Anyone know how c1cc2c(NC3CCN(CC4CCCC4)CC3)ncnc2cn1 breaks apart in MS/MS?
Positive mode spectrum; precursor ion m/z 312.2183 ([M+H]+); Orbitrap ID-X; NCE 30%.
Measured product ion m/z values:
mz,intensity
84.081,3
98.096,17
112.112,2
138.128,2
164.144,2
166.159,100
213.114,26
312.219,22
